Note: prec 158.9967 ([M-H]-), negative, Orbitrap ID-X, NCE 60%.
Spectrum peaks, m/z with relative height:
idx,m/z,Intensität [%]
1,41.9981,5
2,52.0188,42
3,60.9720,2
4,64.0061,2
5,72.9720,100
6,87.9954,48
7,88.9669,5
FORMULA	C5H5ClN2O2
SMILES	Cn1ncc(Cl)c1C(=O)O
